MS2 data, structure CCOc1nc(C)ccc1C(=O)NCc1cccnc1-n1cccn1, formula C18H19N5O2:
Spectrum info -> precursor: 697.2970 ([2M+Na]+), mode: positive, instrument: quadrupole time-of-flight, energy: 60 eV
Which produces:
moderate (5-30%): 158.0223 [C7H5NNaO2+], 332.1110 [C16H15N5NaO2+]
major (above 30% of base peak): 360.1434 [C18H19N5NaO2+]
